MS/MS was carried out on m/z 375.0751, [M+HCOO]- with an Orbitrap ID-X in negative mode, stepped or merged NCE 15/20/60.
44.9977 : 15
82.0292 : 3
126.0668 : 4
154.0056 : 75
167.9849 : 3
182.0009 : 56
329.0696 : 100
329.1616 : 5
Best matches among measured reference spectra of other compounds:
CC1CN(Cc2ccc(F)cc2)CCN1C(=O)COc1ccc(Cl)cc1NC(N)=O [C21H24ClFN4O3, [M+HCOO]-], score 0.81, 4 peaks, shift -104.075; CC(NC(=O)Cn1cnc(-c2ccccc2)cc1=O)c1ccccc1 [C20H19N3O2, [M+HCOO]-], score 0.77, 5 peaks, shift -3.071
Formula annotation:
C17H15ClN2O3
What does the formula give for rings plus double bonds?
11
Functional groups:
amide; benzene ring; aryl chloride
SMILES:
CC(NC(=O)Cn1c(=O)oc2ccc(Cl)cc21)c1ccccc1
